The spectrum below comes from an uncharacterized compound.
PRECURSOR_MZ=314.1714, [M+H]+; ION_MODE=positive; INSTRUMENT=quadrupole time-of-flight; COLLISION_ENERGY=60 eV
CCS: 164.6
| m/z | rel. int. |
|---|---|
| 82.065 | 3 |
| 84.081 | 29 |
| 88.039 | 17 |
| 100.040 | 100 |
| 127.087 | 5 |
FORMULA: C14H23N3O5
SMILES: CCOC(=O)NC1CCCN(C(=O)CCN2CCOC2=O)C1
